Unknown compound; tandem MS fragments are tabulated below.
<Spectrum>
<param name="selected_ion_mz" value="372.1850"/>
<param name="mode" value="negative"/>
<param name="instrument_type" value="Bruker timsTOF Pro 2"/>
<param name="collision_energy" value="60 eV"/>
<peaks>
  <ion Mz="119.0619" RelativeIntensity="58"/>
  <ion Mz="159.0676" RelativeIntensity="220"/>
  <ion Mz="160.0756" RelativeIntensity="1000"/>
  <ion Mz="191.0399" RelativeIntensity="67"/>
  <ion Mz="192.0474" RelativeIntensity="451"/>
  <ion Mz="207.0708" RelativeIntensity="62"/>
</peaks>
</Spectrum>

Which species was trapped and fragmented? [M-H]-. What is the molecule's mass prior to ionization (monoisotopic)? 373.1936. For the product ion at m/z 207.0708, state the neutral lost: C10H15NO. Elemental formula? C19H27N5OS. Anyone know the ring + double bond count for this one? 9. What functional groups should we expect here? amide; thioether; pyrimidine. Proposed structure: CSc1nc2nc(C)c(CC(=O)NC(C)C3CC4CCC3C4)c(C)n2n1.
